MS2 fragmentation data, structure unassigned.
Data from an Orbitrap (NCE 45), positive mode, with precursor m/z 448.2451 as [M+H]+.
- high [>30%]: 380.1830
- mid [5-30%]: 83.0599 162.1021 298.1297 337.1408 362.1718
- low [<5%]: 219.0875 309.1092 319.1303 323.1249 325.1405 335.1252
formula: C24H29N7O2
smiles: CC(=O)c1c(C)c2cnc(Nc3ccc(N4CCNCC4)cn3)nc2n(C2CCCC2)c1=O
name: Palbociclib
